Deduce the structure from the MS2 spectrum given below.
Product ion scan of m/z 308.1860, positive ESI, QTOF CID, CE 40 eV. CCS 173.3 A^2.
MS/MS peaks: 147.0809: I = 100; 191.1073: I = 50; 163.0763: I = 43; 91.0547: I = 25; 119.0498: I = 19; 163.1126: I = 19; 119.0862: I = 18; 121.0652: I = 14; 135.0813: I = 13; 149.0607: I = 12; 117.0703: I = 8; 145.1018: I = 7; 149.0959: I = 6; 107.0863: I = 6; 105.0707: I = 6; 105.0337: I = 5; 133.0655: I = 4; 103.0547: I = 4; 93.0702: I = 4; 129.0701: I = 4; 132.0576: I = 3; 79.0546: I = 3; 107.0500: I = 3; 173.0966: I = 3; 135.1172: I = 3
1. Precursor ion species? [M+H]+
2. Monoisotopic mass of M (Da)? 307.1784
3. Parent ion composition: C17H26NO4+
4. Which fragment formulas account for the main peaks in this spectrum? 191.1073 C12H15O2+, 163.1126 C11H15O+, 163.0763 C10H11O2+, 147.0809 C10H11O+, 121.0652 C8H9O+, 119.0862 C9H11+, 119.0498 C8H7O+, 91.0547 C7H7+
5. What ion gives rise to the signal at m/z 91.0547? C7H7+
6. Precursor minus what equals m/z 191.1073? C5H11NO2
7. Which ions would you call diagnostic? 91.0547 = benzyl/tropylium
8. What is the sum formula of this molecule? C17H25NO4
9. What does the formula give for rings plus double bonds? 6
10. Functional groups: carboxylic acid; tertiary amine; benzene ring
11. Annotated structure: CCCN(CC(=O)O)Cc1cc2c(cc1OCC)CC(C)O2
